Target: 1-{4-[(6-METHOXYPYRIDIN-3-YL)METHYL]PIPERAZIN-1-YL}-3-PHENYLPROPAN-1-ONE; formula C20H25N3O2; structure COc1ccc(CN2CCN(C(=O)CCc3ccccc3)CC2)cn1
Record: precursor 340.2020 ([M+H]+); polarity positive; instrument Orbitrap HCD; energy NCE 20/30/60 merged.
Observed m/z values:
high: 122.060 [C7H8NO+] | mid: 53.038 [C4H5+]	94.065 [C6H8N+] | low: 67.054 [C5H7+]	340.202 [C20H26N3O2+]
